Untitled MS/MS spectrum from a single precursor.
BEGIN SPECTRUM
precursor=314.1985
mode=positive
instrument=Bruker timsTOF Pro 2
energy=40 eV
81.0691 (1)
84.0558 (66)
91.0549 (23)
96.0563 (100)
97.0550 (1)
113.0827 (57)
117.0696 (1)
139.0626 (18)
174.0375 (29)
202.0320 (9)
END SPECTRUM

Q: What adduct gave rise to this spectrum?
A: [M+H]+
Q: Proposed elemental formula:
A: C17H23N5O
Q: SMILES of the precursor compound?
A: Cn1ncnc1CNC(=O)NCC1(Cc2ccccc2)CCC1
